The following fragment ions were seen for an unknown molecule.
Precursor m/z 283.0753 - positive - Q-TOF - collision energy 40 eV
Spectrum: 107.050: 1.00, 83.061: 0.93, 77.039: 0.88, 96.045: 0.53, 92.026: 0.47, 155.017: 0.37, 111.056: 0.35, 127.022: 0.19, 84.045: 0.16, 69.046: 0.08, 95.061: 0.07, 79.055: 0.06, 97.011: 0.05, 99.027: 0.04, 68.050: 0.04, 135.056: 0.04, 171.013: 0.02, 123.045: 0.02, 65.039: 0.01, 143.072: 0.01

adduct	[M+H]+
neutral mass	282.0674
precursor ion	C12H15N2O4S+
fragments	107.050 C7H7O+; 83.061 C4H7N2+; 77.039 C6H5+
diagnostic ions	77.039 = phenyl
formula	C12H14N2O4S
rdbe	7
groups	methoxy; sulfonamide; benzene ring
smiles	COc1cccc(S(=O)(=O)NCc2ocnc2C)c1
